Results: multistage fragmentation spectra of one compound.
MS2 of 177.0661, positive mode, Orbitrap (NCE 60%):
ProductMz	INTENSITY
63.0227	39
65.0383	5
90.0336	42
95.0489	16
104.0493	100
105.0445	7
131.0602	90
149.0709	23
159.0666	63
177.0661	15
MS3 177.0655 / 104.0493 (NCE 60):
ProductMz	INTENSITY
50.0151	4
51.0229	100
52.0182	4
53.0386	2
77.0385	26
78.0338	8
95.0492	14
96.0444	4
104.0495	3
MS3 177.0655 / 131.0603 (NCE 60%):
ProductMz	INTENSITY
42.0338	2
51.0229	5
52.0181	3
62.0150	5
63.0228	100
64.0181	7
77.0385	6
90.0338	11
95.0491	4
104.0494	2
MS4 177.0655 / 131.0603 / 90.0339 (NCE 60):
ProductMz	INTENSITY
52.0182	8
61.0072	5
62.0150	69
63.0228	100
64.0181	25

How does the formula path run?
C9H9N2O2+, minus CH2O2 gives C8H7N2+, minus C2H3N gives C6H4N+
Fragmented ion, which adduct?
[M+H]+
Which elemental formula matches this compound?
C9H8N2O2
Structure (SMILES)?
n1c(C)[nH]c2cccc(C(=O)O)c12
